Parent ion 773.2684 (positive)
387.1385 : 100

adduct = [2M+H]+
formula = C20H22N2O4S
precursor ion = C40H45N4O8S2+
instrument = Bruker timsTOF Pro 2
collision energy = 20 eV
ccs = 273.4
